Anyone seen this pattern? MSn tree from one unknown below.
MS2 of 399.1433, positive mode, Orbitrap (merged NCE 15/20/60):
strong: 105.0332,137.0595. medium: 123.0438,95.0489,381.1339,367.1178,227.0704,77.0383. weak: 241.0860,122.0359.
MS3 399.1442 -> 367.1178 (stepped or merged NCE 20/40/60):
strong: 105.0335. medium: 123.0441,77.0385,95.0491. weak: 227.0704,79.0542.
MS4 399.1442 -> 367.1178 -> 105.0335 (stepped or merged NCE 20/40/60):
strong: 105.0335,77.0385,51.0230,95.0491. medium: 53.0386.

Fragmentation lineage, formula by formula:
C22H23O7+ -(CH4O)-> C21H19O6+ -(C14H14O5)-> C7H5O+
ADDUCT	[M+H]+
FORMULA	C22H22O7
CLASS	Benzenoids > Benzene and substituted derivatives > Benzoic acids and derivatives
SMILES	COC1C=C(COC(=O)c2ccccc2)C(O)C(OC(=O)c2ccccc2)C1O
NAME	(5-benzoyloxy-4,6-dihydroxy-3-methoxycyclohexen-1-yl)methyl benzoate
